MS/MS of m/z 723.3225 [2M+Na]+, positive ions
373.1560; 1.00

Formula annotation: C18H26N2O3S
Which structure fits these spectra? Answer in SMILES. CC1CN(C(=O)CCS(=O)(=O)c2ccc3c(c2)CCC3)CC(C)N1
Instrument: Bruker timsTOF Pro 2
Energy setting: 20/40/60 eV combined
CCS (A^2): 274.6
